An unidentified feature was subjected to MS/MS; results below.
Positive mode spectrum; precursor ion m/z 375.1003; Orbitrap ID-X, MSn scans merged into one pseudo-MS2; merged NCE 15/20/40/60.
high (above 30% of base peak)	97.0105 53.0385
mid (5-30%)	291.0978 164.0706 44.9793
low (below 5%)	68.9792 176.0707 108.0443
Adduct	[M+H]+
Formula	C18H18N2O5S
Smiles	N(C(=O)C1COCC(=O)N1Cc1cccs1)c1ccc2c(c1)OCCO2
